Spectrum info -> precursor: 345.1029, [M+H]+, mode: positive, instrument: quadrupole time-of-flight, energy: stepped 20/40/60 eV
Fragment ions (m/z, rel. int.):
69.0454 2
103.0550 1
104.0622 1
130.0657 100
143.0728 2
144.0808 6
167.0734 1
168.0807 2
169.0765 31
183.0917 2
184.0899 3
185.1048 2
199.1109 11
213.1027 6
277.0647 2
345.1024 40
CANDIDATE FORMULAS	C16H16N4O3S (+3.8 ppm), C9H18F5N2O4P (+9.3 ppm), C8H15ClF2N8O3 (+9.5 ppm); 91 CHNOPSFCl formulas within 10 ppm
FORMULA	C16H16N4O3S
RDBE	11
SMILES	c1cn(C2Cc3ccccc3N(S(=O)(=O)Cc3ccon3)C2)cn1
NAME	3-(1H-imidazol-1-yl)-1-[(1,2-oxazol-3-yl)methanesulfonyl]-1,2,3,4-tetrahydroquinoline
